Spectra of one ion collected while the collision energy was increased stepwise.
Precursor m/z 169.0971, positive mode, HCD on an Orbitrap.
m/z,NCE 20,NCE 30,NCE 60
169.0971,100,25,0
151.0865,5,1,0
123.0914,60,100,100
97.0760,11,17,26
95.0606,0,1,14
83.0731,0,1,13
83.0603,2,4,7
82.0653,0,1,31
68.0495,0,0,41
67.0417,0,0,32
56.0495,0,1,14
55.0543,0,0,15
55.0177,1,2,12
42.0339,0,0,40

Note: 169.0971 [C8H13N2O2+] is the top peak at low CE, replaced by 123.0914 [C7H11N2+] once the energy is high.
- Which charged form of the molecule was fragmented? [M+H]+
- What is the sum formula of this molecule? C8H12N2O2
- Identity: 2-(3,5-dimethyl-1H-pyrazol-4-yl)propanoic acid
- Report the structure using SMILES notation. Cc1n[nH]c(C)c1C(C)C(=O)O
